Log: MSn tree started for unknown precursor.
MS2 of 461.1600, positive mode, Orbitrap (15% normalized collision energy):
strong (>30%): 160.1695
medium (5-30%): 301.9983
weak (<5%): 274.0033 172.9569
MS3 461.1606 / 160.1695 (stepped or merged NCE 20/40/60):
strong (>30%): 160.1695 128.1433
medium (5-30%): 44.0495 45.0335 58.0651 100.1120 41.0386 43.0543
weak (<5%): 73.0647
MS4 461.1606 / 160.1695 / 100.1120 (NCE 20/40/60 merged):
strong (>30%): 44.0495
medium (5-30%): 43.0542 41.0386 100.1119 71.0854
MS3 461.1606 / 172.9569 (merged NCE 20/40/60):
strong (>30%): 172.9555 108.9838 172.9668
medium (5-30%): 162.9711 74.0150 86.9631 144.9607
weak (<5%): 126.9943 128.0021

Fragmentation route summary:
C21H31Cl2N2O5+, minus C12H9Cl2NO4 gives C9H22NO+, minus C3H8O gives C6H14N+
Which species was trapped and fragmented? [M+H]+
Deduce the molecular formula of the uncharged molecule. C21H30Cl2N2O5
Candidate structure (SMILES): CCCCCN(CCCOC)C(=O)C(CCC(=O)O)NC(=O)c1ccc(Cl)c(Cl)c1
So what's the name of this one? Loxiglumide
